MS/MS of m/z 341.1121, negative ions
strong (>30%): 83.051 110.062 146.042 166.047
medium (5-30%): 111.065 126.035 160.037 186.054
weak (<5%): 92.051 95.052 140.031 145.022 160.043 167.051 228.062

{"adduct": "[M-H]-", "candidate_formulas": "C16H17F3N2O3 (+0.7 ppm), C24H16F2 (-7.7 ppm), C8H18F4N4O6 (+9.1 ppm); 78 CHNOPSFCl formulas within 10 ppm", "formula": "C16H17F3N2O3", "precursor_ion": "C16H16F3N2O3-", "groups": "carboxylic acid; amide; aniline nitrogen; benzene ring; piperazine; trifluoromethyl", "smiles": "O=C(O)C1(C(=O)N2CCN(c3ccc(C(F)(F)F)cc3)CC2)CC1", "instrument": "Bruker timsTOF Pro 2", "collision_energy": "60 eV", "ccs": "181.4"}
